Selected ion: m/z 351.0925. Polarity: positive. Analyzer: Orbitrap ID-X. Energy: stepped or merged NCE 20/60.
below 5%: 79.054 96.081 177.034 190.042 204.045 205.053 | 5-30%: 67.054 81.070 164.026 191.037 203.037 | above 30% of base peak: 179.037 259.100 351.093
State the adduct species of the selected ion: [M+H]+. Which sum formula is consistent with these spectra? C17H19ClN2O2S. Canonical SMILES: O=S1(=O)CCC2(CCCN(c3ccnc4cc(Cl)ccc34)C2)C1.
